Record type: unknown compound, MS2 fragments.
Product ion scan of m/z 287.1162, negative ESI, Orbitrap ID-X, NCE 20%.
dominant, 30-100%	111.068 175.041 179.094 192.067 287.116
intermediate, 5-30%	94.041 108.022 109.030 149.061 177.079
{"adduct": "[M-H]-", "neutral_mass": "288.1222", "formula": "C14H16N4O3", "smiles": "CC(NC(=O)C1Oc2ccccc2OC1C)c1ncn[nH]1"}
